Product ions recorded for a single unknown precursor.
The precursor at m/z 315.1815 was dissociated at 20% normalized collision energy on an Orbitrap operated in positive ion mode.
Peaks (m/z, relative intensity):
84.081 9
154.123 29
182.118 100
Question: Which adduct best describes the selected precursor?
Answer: [M+H]+
Question: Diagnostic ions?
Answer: 84.081 = tetrahydropyridinium (piperidine type)
Question: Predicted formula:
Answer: C17H22N4O2
Question: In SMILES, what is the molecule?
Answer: CCCC(=O)N1CCCCC1C(=O)Nc1nc2ccccc2[nH]1
